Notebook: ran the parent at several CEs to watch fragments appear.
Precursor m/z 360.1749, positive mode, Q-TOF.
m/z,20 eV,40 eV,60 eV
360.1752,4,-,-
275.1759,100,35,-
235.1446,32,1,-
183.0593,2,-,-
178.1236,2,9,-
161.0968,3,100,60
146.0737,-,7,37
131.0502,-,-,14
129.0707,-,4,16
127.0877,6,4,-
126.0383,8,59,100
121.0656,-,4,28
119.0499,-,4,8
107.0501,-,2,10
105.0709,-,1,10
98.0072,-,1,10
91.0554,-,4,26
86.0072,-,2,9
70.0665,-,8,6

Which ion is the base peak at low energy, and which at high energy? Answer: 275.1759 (C16H23N2O2+) and 126.0383 (C6H8NS+), respectively.
By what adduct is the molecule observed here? [M+H]+
Main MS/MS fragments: 275.1759 C16H23N2O2+, 235.1446 C13H19N2O2+, 161.0968 C11H13O+, 131.0502 C9H7O+, 129.0707 C10H9+, 126.0383 C6H8NS+, 121.0656 C8H9O+, 91.0554 C7H7+
Formula: C19H25N3O2S
Structural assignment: COc1ccc(C2CCCN2C(=O)CNC(C)(C)c2nccs2)cc1
